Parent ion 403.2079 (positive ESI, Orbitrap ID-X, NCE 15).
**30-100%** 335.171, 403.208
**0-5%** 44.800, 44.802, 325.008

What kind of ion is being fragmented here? [M+H]+. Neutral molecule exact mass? 402.2016. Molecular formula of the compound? C19H26N6O4. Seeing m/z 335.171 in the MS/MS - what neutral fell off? C3H4N2. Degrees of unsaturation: 10. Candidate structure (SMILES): COCCCn1c(C(=O)NCCCn2ccnc2)cc2c(=O)n(C)c(=O)n(C)c21.
